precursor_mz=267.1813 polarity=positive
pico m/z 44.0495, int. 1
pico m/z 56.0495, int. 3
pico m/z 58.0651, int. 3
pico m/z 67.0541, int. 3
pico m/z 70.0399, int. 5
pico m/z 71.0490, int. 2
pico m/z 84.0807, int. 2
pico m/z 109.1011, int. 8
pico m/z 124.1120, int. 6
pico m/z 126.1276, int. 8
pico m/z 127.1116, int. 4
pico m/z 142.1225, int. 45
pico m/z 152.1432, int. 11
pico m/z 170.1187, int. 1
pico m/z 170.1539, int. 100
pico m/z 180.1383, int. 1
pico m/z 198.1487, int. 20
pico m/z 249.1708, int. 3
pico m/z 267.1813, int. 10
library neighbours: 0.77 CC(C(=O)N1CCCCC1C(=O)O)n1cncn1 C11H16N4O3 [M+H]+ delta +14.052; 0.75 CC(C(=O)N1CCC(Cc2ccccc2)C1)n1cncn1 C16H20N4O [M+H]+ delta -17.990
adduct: [M+H]+
neutral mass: 266.1743
candidate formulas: C13H22N4O2 (-0.9 ppm), C8H23ClN8 (+2.3 ppm), C12H26O6 (+4.1 ppm)
formula: C13H22N4O2
fragments: 198.1487 C11H20NO2+; 170.1539 C10H20NO+; 152.1432 C10H18N+; 142.1225 C8H16NO+; 126.1276 C8H16N+; 124.1120 C8H14N+; 109.1011 C8H13+; 70.0399 C2H4N3+
smiles: C1(CO)(CCC)CCCN1C(=O)C(C)n1cncn1
instrument: Orbitrap ID-X
collision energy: NCE 30
